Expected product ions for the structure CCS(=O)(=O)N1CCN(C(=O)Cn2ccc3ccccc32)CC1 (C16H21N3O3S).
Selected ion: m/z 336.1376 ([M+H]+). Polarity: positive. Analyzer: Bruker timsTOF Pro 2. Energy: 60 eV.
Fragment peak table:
77.0392, 11 / 103.0548, 18 / 117.0582, 3 / 128.0501, 6 / 130.0656, 100
Collision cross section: 173.0
